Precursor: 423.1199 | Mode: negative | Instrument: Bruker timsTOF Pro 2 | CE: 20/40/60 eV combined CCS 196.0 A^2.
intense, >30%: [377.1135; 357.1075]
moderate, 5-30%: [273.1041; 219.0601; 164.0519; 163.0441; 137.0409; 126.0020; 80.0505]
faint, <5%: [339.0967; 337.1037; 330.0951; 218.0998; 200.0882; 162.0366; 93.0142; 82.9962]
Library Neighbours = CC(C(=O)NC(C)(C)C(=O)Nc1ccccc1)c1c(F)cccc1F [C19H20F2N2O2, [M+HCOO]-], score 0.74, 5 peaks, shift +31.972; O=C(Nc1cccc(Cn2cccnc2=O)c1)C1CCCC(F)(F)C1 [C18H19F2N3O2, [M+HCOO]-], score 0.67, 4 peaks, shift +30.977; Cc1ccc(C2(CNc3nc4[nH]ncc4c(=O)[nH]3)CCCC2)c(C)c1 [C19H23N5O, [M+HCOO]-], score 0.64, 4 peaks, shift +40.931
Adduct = [M+HCOO]-
Candidate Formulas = C21H18N2O5 (+0.3 ppm), C19H20F2N2O2S (+0.9 ppm), C14H18N8O3S (-1.5 ppm), C14H24ClN4O4P (-1.8 ppm), C12H17F3N8OS (+5.0 ppm); 139 CHNOPSFCl formulas within 10 ppm
Formula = C19H20F2N2O2S
Fragments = 377.1135 C19H19F2N2O2S-, 357.1075 C19H18FN2O2S-, 219.0601 C11H11N2OS-
Smiles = c1(C(C)NC(=O)C2CCCN(C(=O)c3cccs3)C2)ccc(F)cc1F
